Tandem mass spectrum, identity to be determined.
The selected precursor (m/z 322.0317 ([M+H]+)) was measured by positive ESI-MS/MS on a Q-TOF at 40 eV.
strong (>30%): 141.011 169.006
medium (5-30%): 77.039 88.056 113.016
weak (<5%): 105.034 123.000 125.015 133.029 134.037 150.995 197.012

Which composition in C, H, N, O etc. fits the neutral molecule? C12H13ClFNO4S. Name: 3-chloro-5-{[(3R)-3-fluoropyrrolidin-1-yl]sulfonyl}-4-methylbenzoic acid. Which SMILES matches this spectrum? Cc1c(Cl)cc(C(=O)O)cc1S(=O)(=O)N1CCC(F)C1.
